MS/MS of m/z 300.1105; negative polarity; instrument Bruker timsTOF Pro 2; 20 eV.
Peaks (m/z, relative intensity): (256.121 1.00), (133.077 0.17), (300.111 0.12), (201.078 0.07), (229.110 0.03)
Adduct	[M-H]-
Candidate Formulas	C14H15N5O3 (+1.0 ppm), C7H21ClN7O2P (-1.7 ppm), C11H19ClF3N3O (+3.0 ppm), C11H22ClF2N3S (-4.4 ppm), C9H15F4N5O2 (+5.3 ppm); 32 CHNOPSFCl formulas within 10 ppm
Formula	C14H15N5O3
Precursor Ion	C14H14N5O3-
Groups	carboxylic acid; amide; pyridine; pyrazole
Smiles	O=C(O)Cn1cc(NC(=O)c2ccc(NC3CC3)nc2)cn1
Name	2-{4-[6-(cyclopropylamino)pyridine-3-amido]-1H-pyrazol-1-yl}acetic acid
